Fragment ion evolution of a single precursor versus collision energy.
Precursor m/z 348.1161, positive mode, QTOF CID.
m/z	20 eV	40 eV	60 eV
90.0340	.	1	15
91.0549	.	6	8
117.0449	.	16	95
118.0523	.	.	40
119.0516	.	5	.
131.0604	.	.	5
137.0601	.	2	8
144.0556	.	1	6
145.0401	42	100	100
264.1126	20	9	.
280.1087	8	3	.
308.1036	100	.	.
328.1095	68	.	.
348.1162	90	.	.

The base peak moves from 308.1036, C17H14N3O3+, at the lowest energy to 145.0401, C8H5N2O+, at the highest.
- Adduct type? [M+H]+
- Provide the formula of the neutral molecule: C17H15F2N3O3
- Structure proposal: c1cc(CNC(=O)c2ccc3[nH]cnc3c2)cc(OC)c1OC(F)F
